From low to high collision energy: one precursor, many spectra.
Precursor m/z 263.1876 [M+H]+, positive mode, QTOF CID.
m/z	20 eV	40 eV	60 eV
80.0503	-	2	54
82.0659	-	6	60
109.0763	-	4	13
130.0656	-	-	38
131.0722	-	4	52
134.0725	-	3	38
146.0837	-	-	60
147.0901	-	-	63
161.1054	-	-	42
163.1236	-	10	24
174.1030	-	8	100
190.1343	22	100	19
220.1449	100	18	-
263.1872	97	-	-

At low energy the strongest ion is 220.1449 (C12H18N3O+), but at high energy 174.1030 (C10H12N3+) outgrows it.
What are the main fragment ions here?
220.1449 C12H18N3O+; 190.1343 C11H16N3+; 174.1030 C10H12N3+; 147.0901 C9H11N2+; 146.0837 C9H10N2+; 134.0725 C7H8N3+; 82.0659 C5H8N+; 80.0503 C5H6N+
Top-ranked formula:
C14H22N4O
Identify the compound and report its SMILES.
CC1CN(c2ncnc3c2CN(C)CC3)CC1CO
